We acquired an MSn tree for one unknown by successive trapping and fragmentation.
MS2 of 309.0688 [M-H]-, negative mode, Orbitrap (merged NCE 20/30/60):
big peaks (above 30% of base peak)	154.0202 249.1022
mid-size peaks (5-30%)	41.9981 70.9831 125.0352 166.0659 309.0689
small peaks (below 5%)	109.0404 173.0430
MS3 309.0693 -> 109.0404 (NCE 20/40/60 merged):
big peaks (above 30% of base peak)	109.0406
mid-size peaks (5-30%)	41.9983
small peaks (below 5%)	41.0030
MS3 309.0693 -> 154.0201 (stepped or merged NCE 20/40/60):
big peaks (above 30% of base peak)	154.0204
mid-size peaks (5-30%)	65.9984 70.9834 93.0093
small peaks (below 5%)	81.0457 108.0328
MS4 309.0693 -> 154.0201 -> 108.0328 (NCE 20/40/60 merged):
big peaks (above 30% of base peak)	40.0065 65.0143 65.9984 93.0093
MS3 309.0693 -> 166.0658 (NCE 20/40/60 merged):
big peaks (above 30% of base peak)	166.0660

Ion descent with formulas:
C17H13N2O2S- -(C12H8OS)-> C5H5N2O-
C17H13N2O2S- -(C11H7O)-> C6H6N2OS- -(CH2S)-> C5H4N2O-
MolecularFormula:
C17H14N2O2S
Which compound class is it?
Benzenoids / Naphthalenes
Inferred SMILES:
Cc1cc(=O)nc(SCC(=O)c2cccc3ccccc23)[nH]1
